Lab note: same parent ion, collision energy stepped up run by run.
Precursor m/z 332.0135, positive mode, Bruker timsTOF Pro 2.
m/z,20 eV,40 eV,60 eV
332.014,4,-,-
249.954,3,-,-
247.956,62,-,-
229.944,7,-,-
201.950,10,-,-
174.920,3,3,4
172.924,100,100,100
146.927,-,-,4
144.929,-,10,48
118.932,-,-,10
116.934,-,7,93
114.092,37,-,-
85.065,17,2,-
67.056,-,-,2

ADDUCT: [M+H]+
FRAGMENTS: 247.956 C7H7BrNO4+, 201.950 C6H5BrNO2+, 172.924 C5H2BrO2+, 144.929 C4H2BrO+, 116.934 C3H2Br+, 114.092 C6H12NO+, 85.065 C5H9O+
FORMULA: C12H14BrNO5
SMILES: O=C(O)CN(C(=O)c1coc(Br)c1)C1CCOCC1
